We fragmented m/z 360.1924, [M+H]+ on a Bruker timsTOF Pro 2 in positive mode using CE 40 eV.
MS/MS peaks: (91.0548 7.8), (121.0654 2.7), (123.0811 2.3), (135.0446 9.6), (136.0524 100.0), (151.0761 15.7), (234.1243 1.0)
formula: C19H25N3O4
smiles: COc1cccc(Cn2nccc2NC(=O)CCC2CCCO2)c1OC
